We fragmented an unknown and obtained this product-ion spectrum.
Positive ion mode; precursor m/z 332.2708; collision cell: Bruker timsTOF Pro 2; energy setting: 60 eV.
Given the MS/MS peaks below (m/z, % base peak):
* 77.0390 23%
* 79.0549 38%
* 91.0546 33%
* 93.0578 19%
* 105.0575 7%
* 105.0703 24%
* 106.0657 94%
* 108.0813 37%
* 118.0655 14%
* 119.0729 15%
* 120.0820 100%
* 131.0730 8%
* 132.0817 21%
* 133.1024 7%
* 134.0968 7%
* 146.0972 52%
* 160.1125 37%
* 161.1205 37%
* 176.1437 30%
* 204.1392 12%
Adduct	[M+H]+
Formula	C20H33N3O
Smiles	CC(C)(C)CNc1cccc(C(=O)N2CCC(CN(C)C)C2)c1C
Name	3-{3-[(dimethylamino)methyl]pyrrolidine-1-carbonyl}-N-(2,2-dimethylpropyl)-2-methylaniline
